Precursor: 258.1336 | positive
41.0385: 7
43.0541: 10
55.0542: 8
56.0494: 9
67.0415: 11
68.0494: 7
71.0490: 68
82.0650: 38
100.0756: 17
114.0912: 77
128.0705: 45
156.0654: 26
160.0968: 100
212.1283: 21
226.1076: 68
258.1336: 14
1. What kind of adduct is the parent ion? [M+H]+
2. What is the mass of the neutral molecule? 257.1263
3. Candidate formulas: C12H19NO5 (0.0 ppm), C8H15F4N5 (-0.1 ppm), C7H20ClN5O3 (+3.3 ppm), C13H23NS2 (-3.4 ppm); 6 CHNOPSFCl formulas within 5 ppm
4. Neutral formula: C12H19NO5
5. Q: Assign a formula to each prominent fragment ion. 226.1076 C11H16NO4+; 212.1283 C11H18NO3+; 160.0968 C7H14NO3+; 156.0654 C7H10NO3+; 128.0705 C6H10NO2+; 114.0912 C6H12NO+; 82.0650 C5H8N+; 71.0490 C4H7O+
6. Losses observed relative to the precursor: CH4O (methanol) to 226.1076, CH2O2 (formic acid (or H2O + CO)) to 212.1283
7. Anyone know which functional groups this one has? carboxylic acid; amide; methoxy; pyrrolidine
8. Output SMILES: COCC1(C(=O)O)CCCN1C(=O)C1CCCO1
9. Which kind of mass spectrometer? Orbitrap ID-X, MSn scans merged into one pseudo-MS2
10. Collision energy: stepped or merged NCE 20/30/40/60
